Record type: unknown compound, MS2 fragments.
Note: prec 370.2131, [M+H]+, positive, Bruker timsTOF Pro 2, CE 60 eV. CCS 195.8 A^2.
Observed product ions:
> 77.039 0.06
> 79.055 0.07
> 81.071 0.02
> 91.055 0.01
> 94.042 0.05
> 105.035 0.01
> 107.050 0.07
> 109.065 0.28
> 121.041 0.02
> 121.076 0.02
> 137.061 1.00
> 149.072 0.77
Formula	C21H27N3O3
Groups	amide, methoxy, benzene ring, pyrazole
Smiles	COc1ccc(CNC(=O)c2cnn3c2CCCC3)c(OC2CCCC2)c1
Name	N-{[2-(cyclopentyloxy)-4-methoxyphenyl]methyl}-4H,5H,6H,7H-pyrazolo[1,5-a]pyridine-3-carboxamide
